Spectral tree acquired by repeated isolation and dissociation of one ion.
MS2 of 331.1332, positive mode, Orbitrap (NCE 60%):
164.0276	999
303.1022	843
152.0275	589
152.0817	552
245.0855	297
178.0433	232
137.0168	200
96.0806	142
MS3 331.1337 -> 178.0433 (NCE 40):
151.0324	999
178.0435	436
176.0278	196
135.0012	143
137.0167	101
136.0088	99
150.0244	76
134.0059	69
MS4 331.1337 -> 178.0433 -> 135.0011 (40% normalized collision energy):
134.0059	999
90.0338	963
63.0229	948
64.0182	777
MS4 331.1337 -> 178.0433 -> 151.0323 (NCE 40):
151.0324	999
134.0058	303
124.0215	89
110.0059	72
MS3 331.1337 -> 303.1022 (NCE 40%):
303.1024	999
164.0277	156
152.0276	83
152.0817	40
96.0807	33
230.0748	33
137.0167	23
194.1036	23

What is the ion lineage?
C15H19N6OS+ -(C7H11N3O)-> C8H8N3S+ -(C2H5N)-> C6H3N2S+
C15H19N6OS+ -(C7H11N3O)-> C8H8N3S+ -(CHN)-> C7H7N2S+
C15H19N6OS+ -(C2H4)-> C13H15N6OS+
- By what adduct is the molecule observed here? [M+H]+
- From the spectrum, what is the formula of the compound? C15H18N6OS
- Candidate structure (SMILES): CCn1c(C2CCN(c3ncnc4ccsc34)CC2)n[nH]c1=O
